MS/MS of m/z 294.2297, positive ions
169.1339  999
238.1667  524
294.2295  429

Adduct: [M+H]+
Formula: C15H27N5O
Fragments: 238.1667 C11H20N5O+, 169.1339 C9H17N2O+
Neutral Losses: C4H8 (butene) to 238.1667
Smiles: CC(C)(C)n1ncnc1CN1CCCC(CC(N)=O)CC1
Name: 2-{1-[(1-tert-butyl-1H-1,2,4-triazol-5-yl)methyl]azepan-4-yl}acetamide
Instrument: Bruker timsTOF Pro 2
Collision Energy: 20 eV
Ccs: 171.0
